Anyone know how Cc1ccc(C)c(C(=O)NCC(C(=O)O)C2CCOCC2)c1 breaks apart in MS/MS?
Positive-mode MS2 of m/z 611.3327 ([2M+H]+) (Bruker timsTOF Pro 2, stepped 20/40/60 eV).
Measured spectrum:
95.048:3 105.069:4 127.077:4 133.065:82 288.158:17 306.170:100
Ion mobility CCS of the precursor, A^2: 245.1
